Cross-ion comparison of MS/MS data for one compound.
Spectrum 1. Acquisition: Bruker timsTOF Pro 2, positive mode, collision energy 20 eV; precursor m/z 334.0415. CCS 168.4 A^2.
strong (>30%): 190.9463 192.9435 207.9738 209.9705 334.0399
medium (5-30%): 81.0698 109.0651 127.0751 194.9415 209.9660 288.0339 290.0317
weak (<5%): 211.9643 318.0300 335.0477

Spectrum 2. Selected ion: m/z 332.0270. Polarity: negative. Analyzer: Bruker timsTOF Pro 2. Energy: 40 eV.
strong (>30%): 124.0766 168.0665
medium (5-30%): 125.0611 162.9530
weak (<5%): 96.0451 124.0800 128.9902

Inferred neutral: 333.0342 from 334.0415 as [M+H]+, 333.0343 from 332.0270 as [M-H]-
Provide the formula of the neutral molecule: C14H14Cl2FNO3. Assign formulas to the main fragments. from the [M-H]- precursor, 168.0665 C8H10NO3-, 162.9530 C6H2Cl2F-, 125.0611 C7H9O2-, 124.0766 C7H10NO-. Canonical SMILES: O=C(NC1CCC(C(=O)O)CC1)c1cc(F)c(Cl)cc1Cl.
